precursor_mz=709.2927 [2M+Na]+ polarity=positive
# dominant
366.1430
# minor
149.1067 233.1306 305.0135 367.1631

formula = C18H21N3O4
fragments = 366.1430 C18H21N3NaO4+
smiles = CCn1nccc1C1OCCC1CNC(=O)c1cccc(C(=O)O)c1
instrument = Bruker timsTOF Pro 2
collision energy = stepped 20/40/60 eV
